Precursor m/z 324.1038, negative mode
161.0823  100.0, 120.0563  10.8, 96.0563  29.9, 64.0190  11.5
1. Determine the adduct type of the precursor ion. [M-H]-
2. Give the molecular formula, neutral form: C15H15N7S
3. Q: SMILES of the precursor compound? Cc1cc(NCc2cn(-c3cccs3)nn2)n2nc(C)cc2n1
4. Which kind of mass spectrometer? Orbitrap ID-X, MSn scans merged into one pseudo-MS2
5. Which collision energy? NCE 20/30/40/60 merged
